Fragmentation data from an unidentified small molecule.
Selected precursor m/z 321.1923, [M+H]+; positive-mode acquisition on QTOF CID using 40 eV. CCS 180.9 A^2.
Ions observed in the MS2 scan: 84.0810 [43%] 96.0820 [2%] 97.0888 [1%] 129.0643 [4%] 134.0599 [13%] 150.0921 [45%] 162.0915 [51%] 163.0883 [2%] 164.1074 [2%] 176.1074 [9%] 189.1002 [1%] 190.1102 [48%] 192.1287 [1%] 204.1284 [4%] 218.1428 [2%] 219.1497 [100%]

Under [M+H]+, neutral M equals 321.1923 - 1.0073 = 320.1850 Da.
Mass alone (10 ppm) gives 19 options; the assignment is C16H24N4O3, error +0.6 ppm, RDBE 7.
Reading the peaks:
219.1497 C13H19N2O+, loss of C3H6N2O2
190.1102 C11H14N2O+, loss of C5H11N2O2
176.1074 C11H14NO+, loss of C5H11N3O2
162.0915 C10H12NO+, loss of C6H13N3O2
150.0921 C9H12NO+, loss of C7H13N3O2
134.0599 C8H8NO+, loss of C8H17N3O2
84.0810 C5H10N+, loss of C11H15N3O3
Suggested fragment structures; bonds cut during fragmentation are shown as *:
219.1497 *C(C)N1CCN(c2cccc(OC)c2)CC1
190.1102 *N1CCN(c2cccc(OC)c2)CC1
176.1074 *CCN(CC*)c1cccc(OC)c1
Assigned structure CNC(=O)NC(=O)C(C)N1CCN(c2cccc(OC)c2)CC1; molecular formula C16H24N4O3.
Note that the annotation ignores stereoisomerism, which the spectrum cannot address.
